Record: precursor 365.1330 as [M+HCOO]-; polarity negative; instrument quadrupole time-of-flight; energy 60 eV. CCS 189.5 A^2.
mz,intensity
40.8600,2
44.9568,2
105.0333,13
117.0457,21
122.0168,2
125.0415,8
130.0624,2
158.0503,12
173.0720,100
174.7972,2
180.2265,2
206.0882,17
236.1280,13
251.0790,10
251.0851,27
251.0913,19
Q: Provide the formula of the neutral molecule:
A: C17H18F2N2O2
Q: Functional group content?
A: amide; benzene ring
Q: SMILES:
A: Cc1coc(-c2cccc(NC(=O)CC3CCCC3(F)F)c2)n1
